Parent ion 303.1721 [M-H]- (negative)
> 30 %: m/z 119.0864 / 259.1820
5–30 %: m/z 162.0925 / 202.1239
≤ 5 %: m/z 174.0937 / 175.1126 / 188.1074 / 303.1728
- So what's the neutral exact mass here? 304.1787
- What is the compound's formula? C17H24N2O3
- Give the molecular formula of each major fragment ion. 259.1820 C16H23N2O-; 202.1239 C13H16NO-; 188.1074 C12H14NO-; 162.0925 C10H12NO-; 119.0864 C9H11-
- Please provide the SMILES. CC(C)c1ccc(C(=O)N2CCCN(CC(=O)O)CC2)cc1
- Which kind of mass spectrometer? Bruker timsTOF Pro 2
- Which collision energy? 40 eV
- CCS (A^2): 184.3
